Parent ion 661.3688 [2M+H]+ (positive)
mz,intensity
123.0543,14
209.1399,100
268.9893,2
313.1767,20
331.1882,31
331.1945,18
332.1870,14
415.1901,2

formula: C16H22N6O2
smiles: CN(C)c1nc(O)cc(C2CCN(C(=O)Cc3ccnn3C)C2)n1
name: 1-{3-[2-(dimethylamino)-6-hydroxypyrimidin-4-yl]pyrrolidin-1-yl}-2-(1-methyl-1H-pyrazol-5-yl)ethan-1-one
instrument: Bruker timsTOF Pro 2
collision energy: 60 eV
ccs: 242.3
